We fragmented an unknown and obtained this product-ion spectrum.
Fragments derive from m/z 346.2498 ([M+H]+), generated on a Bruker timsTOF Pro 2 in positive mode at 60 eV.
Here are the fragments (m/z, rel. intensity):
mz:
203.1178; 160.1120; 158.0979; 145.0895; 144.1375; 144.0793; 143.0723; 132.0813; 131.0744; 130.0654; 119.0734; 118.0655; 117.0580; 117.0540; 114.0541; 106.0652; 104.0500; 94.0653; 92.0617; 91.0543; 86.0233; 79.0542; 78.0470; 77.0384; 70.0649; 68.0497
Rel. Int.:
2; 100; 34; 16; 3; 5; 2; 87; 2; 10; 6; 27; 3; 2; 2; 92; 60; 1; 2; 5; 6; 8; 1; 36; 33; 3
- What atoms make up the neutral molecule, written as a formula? C20H31N3O2
- Common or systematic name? 3-(2-methylpropoxy)-N-(1-phenylpiperidin-4-yl)pyrrolidine-1-carboxamide
- Which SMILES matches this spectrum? CC(C)COC1CCN(C(=O)NC2CCN(c3ccccc3)CC2)C1
